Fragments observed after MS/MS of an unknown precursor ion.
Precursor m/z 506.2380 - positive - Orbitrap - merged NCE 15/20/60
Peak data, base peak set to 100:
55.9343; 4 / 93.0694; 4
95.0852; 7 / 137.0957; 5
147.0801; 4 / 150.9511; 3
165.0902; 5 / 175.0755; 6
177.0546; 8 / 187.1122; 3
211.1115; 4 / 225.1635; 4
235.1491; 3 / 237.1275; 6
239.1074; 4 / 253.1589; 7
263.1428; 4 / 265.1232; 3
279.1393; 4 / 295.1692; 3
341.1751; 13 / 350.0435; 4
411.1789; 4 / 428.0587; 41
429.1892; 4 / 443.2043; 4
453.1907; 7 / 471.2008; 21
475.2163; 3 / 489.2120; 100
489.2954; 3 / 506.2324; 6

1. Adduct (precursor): [M+NH4]+
2. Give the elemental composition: C26H32O9
3. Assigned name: Terretonin
4. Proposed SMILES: C=C1CC2(O)C3(C)CCC(=O)C(C)(C)C3=C(O)C(=O)C2(C)C2C(=O)OC(C)(C(=O)OC)C(=O)C12C
5. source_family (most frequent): Trichocomaceae
